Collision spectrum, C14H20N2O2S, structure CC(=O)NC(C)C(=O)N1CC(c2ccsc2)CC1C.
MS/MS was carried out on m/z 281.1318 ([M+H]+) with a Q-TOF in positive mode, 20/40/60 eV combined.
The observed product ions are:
Ion m/z	intensity	assignment
86.0604	0.083	C4H8NO+
97.0109	0.105	C5H5S+
99.0263	0.022	C5H7S+
114.0547	0.067	C5H8NO2+
126.0379	0.056	C6H8NS+
151.0575	0.060	C9H11S+
168.0846	1.000	C9H14NS+
239.1201	0.021	C12H19N2OS+
Ion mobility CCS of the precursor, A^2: 166.1
